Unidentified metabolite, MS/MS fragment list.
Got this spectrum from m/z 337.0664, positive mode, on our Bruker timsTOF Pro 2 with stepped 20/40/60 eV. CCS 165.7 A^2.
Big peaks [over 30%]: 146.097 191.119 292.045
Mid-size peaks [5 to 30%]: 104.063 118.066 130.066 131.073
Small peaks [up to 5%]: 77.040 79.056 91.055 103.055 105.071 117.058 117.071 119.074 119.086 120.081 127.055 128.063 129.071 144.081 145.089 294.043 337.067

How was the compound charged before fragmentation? [M+H]+
Anyone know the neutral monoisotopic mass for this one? 336.0586
What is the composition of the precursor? C14H18BrN4O+
Formula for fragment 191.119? C11H15N2O+
Observed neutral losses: CH3NO (formamide (or NH3 + CO)) to 292.045
Identify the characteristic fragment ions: 91.055 = benzyl/tropylium, 77.040 = phenyl
Which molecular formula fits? C14H17BrN4O
Identify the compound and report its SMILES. CC(Nc1ccc(CCn2cc(Br)cn2)cc1)C(N)=O
